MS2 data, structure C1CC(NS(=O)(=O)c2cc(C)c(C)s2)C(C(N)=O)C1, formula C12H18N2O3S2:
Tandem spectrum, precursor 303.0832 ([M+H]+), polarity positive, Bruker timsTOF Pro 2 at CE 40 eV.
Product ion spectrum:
[67.0542,5] (C5H7+); [77.0401,2] (C6H5+); [95.0497,10] (C6H7O+); [99.0270,31] (C5H7S+); [111.0270,25] (C6H7S+); [112.0752,4] (C6H10NO+); [127.0219,100]; [129.0375,4]; [158.9930,2] (C6H7OS2+); [174.9888,41] (C6H7O2S2+)
